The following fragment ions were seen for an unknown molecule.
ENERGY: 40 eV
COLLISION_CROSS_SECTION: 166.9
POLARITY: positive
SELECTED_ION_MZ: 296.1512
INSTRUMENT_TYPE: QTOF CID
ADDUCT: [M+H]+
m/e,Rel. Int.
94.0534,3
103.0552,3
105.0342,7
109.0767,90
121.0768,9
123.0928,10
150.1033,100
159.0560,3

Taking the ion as [M+H]+, the neutral mass is 296.1512 - 1.0073 = 295.1439 Da.
20 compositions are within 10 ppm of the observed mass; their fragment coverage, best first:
C13H18FN5O2 -1.8 ppm, 100%
C16H17N5O +2.1 ppm, 100%
C14H22N3O2P -3.5 ppm, 100%
Equal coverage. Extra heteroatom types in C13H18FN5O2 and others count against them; C16H17N5O stands (+2.1 ppm, RDBE 11).
Working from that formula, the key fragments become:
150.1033 C8H12N3+, loss of C8H6N2O
123.0928 C7H11N2+, loss of C9H7N3O
121.0768 C7H9N2+, loss of C9H9N3O
109.0767 C6H9N2+, loss of C10H9N3O
Possible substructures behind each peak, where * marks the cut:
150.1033 *CN1CCc2c(ncn2C)C1
123.0928 *CCc1c(C*)ncn1C
121.0768 *CCc1c(C*)ncn1C
Compound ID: 2-({1-methyl-1H,4H,5H,6H,7H-imidazo[4,5-c]pyridin-5-yl}methyl)-5-phenyl-1,3,4-oxadiazole; molecular formula C16H17N5O; SMILES n1nc(-c2ccccc2)oc1CN1CCc2c(ncn2C)C1
